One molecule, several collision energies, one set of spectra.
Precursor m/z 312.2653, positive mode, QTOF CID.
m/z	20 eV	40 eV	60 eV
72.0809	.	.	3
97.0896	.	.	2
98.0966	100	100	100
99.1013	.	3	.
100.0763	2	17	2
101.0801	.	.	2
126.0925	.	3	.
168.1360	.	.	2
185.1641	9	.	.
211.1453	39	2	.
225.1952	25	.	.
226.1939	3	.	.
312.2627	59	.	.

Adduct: [M+H]+
Fragments: 225.1952 C13H25N2O+, 211.1453 C11H19N2O2+, 100.0763 C5H10NO+, 98.0966 C6H12N+
Formula: C17H33N3O2
Smiles: CCC(CC)CNC(=O)N1CCC(CN2CCOCC2)CC1
